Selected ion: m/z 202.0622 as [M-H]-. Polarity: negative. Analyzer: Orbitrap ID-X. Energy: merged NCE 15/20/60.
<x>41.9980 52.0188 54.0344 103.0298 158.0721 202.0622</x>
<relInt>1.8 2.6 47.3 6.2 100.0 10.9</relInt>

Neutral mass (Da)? 203.0695. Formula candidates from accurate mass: C10H9N3O2 (0.0 ppm), C7H13ClF3N (+3.0 ppm), C5H10ClN7 (+4.2 ppm), C5H12F3N3S (-4.6 ppm). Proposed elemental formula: C10H9N3O2. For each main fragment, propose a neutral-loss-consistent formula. 158.0721 C9H8N3-. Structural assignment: Cn1nc(-c2ccncc2)cc1C(=O)O. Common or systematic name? 1-methyl-3-(pyridin-4-yl)-1H-pyrazole-5-carboxylic acid.
